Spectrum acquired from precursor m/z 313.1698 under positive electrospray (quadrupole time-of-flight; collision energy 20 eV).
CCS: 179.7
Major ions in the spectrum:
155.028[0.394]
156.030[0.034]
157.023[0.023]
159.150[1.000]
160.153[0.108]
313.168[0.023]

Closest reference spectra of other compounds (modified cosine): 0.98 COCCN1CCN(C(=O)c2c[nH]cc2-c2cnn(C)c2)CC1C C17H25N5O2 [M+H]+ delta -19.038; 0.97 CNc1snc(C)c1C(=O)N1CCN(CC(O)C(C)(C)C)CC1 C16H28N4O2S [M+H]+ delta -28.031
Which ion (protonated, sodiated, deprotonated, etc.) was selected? [M+H]+
Neutral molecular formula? C14H24N4O2S
The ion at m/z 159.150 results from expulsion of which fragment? C6H6N2OS
What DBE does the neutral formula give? 5
Tentative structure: CCc1cnc(NC(=O)N2CCN(C(CC)CO)CC2)s1
Proper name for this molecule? N-(5-ethyl-1,3-thiazol-2-yl)-4-(1-hydroxybutan-2-yl)piperazine-1-carboxamide
